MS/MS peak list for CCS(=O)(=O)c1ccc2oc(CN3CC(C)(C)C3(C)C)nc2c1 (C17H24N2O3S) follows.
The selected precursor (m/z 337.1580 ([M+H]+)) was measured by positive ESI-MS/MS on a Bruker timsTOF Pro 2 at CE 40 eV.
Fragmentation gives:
131.0368 4 C8H5NO+
132.0438 2 C8H6NO+
147.0315 3
148.0394 3
196.0063 13 C8H6NO3S+
224.0380 100 C10H10NO3S+
226.0359 6
253.0646 4 C11H13N2O3S+
